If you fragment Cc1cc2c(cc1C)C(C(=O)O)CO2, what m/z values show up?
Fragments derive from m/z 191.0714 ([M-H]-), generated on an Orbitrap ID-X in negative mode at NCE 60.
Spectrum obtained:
strong (>30%): 44.9980 [CHO2-] 145.0662 [C10H9O-] 147.0817 [C10H11O-]
medium (5-30%): 121.0657 [C8H9O-]
